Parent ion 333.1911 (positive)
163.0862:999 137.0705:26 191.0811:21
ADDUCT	[M+H]+
FORMULA	C17H24N4O3
FRAGMENTS	163.0862 C9H11N2O+
SMILES	CC(C(=O)NCCCN1CCCC1=O)n1nc2c(cc1=O)CCC2
INSTRUMENT	Orbitrap ID-X
COLLISION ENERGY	NCE 60%
